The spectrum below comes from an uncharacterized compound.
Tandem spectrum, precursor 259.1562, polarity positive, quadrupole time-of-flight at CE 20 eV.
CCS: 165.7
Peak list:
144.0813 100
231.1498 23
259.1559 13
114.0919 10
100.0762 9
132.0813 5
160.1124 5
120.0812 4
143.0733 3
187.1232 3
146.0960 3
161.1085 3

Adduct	[M+H]+
Formula	C14H18N4O
Groups	tertiary amine; benzene ring; morpholine
Smiles	Cc1ccc(-n2cc(CN3CCOCC3)nn2)cc1
